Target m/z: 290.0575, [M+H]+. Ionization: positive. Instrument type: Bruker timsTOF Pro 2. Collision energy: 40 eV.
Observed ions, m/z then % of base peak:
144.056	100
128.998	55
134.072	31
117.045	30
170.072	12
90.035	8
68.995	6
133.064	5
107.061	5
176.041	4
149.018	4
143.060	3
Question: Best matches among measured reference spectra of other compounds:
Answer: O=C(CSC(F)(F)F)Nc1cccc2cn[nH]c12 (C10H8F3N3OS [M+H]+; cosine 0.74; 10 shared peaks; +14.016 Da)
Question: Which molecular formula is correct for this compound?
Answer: C11H10F3N3OS
Question: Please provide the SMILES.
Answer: CC(SC(F)(F)F)C(=O)Nc1cccc2cn[nH]c12
